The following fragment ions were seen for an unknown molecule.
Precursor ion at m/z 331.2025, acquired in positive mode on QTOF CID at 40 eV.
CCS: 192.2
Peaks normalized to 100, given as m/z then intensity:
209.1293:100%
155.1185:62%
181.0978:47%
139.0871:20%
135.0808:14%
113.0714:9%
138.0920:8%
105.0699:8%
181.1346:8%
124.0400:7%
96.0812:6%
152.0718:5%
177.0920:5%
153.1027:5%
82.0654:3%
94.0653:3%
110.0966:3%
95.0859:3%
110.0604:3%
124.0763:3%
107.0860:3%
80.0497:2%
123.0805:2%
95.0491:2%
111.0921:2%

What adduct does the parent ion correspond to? [M+H]+. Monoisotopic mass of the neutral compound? 330.1943. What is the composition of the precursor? C19H27N2O3+. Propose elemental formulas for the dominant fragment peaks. 209.1293 C11H17N2O2+; 181.1346 C10H17N2O+; 181.0978 C9H13N2O2+; 155.1185 C8H15N2O+; 139.0871 C7H11N2O+; 138.0920 C8H12NO+; 135.0808 C9H11O+; 105.0699 C8H9+. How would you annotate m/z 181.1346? C10H17N2O+. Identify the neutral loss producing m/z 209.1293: C8H10O. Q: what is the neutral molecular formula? C19H26N2O3. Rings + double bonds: 8. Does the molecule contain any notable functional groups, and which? amide; lactam; benzene ring; piperidine. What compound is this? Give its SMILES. Cc1ccc(OCCC(=O)N2CCC3(CC2)CNC(=O)C3)cc1C.
